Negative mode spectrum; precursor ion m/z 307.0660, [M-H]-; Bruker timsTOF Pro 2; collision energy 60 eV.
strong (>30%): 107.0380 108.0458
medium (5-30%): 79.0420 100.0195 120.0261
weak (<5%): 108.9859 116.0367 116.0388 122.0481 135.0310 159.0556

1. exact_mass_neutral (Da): 308.0728
2. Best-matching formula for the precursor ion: C15H13ClFN2O2-
3. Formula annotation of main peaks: 120.0261 C7H3FN-; 108.0458 C6H6NO-; 79.0420 C5H5N-
4. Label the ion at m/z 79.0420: C5H5N-
5. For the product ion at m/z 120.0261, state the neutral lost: C8H10ClNO2
6. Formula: C15H14ClFN2O2
7. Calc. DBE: 9
8. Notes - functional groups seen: amide; benzene ring; pyridine; aryl fluoride; aryl chloride
9. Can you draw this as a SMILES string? Cc1cc(=O)c(C(=O)N(C)Cc2ccc(Cl)c(F)c2)c[nH]1
